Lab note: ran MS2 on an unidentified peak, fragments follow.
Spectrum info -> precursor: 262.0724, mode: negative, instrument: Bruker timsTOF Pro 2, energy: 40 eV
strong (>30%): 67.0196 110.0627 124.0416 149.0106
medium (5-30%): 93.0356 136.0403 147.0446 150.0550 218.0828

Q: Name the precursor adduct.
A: [M-H]-
Q: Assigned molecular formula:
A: C13H13NO5
Q: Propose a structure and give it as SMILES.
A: Cc1oc(CN(C)C(=O)c2ccco2)cc1C(=O)O
Q: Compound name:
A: 5-{[1-(furan-2-yl)-N-methylformamido]methyl}-2-methylfuran-3-carboxylic acid
